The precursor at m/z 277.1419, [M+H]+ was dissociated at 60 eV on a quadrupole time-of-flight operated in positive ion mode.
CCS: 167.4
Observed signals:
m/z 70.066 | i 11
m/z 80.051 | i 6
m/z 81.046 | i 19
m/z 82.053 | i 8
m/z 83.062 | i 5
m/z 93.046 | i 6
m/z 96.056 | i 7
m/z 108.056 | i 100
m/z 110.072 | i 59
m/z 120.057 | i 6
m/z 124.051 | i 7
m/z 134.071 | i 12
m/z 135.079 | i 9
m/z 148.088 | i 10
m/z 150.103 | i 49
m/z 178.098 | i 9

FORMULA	C12H16N6O2
NAME	3-[4-(hydroxymethyl)-1H-1,2,3-triazol-1-yl]-1-(1-methyl-1H-pyrazol-3-yl)piperidin-2-one
SMILES	Cn1ccc(N2CCCC(n3cc(CO)nn3)C2=O)n1
